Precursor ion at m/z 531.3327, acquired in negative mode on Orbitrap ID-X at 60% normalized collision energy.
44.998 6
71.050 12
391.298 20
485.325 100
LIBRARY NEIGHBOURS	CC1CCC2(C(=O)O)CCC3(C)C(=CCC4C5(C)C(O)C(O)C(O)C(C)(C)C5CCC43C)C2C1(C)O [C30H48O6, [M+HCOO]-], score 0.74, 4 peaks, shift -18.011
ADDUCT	[M+HCOO]-
CANDIDATE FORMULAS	C30H46O5 (-0.1 ppm), C18H47ClN10OS (+0.3 ppm), C21H40F2N10O (-2.0 ppm), C25H46F4O4 (+2.6 ppm); 34 CHNOPSFCl formulas within 5 ppm
FORMULA	C30H46O5
NEUTRAL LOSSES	CH2O2 (formic acid from the adduct) to 485.325
CLASS	Triterpenoids
SMILES	CC1(C)CCC2(C(=O)O)CCC3(C)C(=CCC4C5(C)C(=O)CC(O)C(C)(CO)C5CCC43C)C2C1
NAME	1-oxo-3beta,23-dihydroxyolean-12-en-28-oic acid
REPORTED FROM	Juglans regia
